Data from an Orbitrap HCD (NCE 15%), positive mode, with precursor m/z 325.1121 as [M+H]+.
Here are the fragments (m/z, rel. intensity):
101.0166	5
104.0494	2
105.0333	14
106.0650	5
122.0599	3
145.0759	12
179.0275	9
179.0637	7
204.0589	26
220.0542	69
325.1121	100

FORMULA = C17H16N4OS
SMILES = O=C(NC(=S)NC1=NN(c2ccccc2)CC1)c1ccccc1
